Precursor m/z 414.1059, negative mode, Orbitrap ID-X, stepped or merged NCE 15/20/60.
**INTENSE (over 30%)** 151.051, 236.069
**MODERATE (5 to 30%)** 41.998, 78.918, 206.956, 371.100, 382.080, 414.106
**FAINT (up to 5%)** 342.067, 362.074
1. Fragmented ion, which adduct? [M-H]-
2. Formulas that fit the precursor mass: C21H16F3N3O3 (-2.9 ppm), C20H24Cl2FNO3 (+3.5 ppm), C19H24ClFNO4P (+3.9 ppm); 100 CHNOPSFCl formulas within 5 ppm
3. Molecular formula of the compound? C21H16F3N3O3
4. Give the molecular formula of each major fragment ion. 382.080 C20H11F3N3O2-; 362.074 C20H10F2N3O2-; 236.069 C13H9F3N-; 151.051 C7H7N2O2-; 41.998 CNO-
5. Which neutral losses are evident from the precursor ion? CH4O (methanol) to 382.080
6. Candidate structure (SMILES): COc1ccncc1C(=O)NC(=O)Nc1ccc(-c2ccccc2)c(C(F)(F)F)c1
7. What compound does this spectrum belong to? S1P1 Agonist III
